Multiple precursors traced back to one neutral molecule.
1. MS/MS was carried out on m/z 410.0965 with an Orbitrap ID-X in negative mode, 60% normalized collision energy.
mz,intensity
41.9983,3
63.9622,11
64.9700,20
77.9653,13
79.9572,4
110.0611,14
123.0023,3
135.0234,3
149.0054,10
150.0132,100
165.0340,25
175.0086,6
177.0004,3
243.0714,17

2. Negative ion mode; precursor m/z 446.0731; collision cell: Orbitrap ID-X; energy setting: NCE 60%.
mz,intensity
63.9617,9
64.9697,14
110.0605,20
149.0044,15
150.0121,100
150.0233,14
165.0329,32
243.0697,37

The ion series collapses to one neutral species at 411.1038 from 410.0965 as [M-H]-; 411.1037 from 446.0731 as [M+Cl]-.
Formula	C16H21N5O4S2
Fragments	from the [M-H]- precursor, 243.0714 C12H11N4S-; 165.0340 C4H9N2O3S-; 150.0132 C6H4N3S-; 110.0611 C6H8NO-; 64.9700 HO2S-
Smiles	S(=O)(=O)(N1CCOCC1)N1CCC(C(=O)Nc2cccc3nsnc23)CC1
Name	N-(2,1,3-BENZOTHIADIAZOL-4-YL)-1-(MORPHOLINE-4-SULFONYL)PIPERIDINE-4-CARBOXAMIDE
